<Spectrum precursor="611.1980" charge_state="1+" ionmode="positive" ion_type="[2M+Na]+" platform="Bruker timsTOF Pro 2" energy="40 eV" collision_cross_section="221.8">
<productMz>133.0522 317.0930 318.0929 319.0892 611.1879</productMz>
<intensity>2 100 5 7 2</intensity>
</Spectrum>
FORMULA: C14H18N2O3S
FRAGMENTS: 317.0930 C14H18N2NaO3S+
